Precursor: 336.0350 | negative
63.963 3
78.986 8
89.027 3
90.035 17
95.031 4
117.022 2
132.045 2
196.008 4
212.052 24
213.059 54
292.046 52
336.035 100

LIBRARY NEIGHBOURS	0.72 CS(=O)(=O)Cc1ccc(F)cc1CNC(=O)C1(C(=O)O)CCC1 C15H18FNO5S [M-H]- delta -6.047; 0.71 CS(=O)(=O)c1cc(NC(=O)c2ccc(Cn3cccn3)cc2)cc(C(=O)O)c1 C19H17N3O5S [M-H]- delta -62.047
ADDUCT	[M-H]-
CANDIDATE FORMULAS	C19H7N5S (+0.2 ppm), C15H12FNO5S (+0.8 ppm), C7H8F5N5O5 (-6.8 ppm), C11H3F4N9 (-7.4 ppm), C12H14Cl2FN3O3 (+7.9 ppm); 99 CHNOPSFCl formulas within 10 ppm
FORMULA	C15H12FNO5S
PRECURSOR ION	C15H11FNO5S-
SMILES	c1ccc(C(=O)Nc2cc(C(=O)O)cc(S(C)(=O)=O)c2)cc1F
INSTRUMENT	Bruker timsTOF Pro 2
COLLISION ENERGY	stepped 20/40/60 eV
CCS	176.9
